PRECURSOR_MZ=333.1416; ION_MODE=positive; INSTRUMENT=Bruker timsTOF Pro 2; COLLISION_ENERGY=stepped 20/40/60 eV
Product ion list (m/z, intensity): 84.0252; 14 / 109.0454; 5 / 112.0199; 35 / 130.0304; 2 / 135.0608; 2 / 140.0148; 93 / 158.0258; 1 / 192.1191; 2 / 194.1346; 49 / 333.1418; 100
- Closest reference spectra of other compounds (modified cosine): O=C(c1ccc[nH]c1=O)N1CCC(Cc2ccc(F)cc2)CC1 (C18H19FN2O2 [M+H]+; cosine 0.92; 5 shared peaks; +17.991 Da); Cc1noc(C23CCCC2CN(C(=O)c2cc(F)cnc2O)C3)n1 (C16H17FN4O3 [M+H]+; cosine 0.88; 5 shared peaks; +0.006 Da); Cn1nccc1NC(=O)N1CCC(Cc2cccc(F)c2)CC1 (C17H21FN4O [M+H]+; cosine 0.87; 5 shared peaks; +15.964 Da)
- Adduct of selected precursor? [M+H]+
- What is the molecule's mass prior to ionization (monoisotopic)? 332.1336
- Formulas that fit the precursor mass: C21H20N2S (-1.2 ppm), C10H25N2O8P (-1.6 ppm), C18H18F2N2O2 (+2.1 ppm); 59 CHNOPSFCl formulas within 10 ppm
- Provide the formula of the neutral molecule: C18H18F2N2O2
- Translate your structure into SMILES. C1CN(C(=O)c2cc(F)cnc2O)CCC1Cc1cccc(F)c1
